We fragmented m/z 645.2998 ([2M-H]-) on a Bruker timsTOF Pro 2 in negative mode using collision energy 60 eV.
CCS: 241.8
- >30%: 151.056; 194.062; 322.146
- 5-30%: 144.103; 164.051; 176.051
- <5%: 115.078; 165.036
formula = C17H22FNO4
groups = carboxylic acid, amide, benzene ring, aryl fluoride
smiles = CCC(CC)(CNC(=O)C1COc2cc(F)ccc2C1)C(=O)O
